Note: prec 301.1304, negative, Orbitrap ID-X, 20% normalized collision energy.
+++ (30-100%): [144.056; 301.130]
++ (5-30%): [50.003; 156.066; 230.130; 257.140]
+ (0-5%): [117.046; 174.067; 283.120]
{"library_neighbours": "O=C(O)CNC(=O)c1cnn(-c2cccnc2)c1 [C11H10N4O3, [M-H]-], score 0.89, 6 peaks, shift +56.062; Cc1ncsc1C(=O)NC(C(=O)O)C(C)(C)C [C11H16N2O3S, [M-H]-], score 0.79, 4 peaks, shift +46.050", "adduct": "[M-H]-", "formula": "C15H18N4O3", "fragments": "257.140 C14H17N4O-, 156.066 C7H10NO3-, 144.056 C8H6N3-", "smiles": "N(C(=O)c1cnn(-c2cccnc2)c1)C(C(=O)O)C(C)CC", "name": "(2S,3S)-3-methyl-2-{[1-(pyridin-3-yl)-1H-pyrazol-4-yl]formamido}pentanoic acid"}
